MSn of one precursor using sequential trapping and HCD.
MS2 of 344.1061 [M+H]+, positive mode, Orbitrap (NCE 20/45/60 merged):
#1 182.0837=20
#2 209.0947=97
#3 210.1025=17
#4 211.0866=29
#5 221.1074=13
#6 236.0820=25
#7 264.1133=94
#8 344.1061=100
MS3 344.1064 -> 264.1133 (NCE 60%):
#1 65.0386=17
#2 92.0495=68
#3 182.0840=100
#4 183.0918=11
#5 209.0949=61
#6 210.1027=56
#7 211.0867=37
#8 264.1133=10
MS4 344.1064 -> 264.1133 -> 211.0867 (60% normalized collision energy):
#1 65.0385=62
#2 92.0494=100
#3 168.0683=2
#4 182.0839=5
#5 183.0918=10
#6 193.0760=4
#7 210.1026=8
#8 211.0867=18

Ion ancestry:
C17H18N3O3S+ -(CH4O2S)-> C16H14N3O+ -(C3H3N)-> C13H11N2O+
1. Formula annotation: C17H17N3O3S
2. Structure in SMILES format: CS(=O)(=O)CCC(=O)Nc1ccc(-n2cnc3ccccc32)cc1
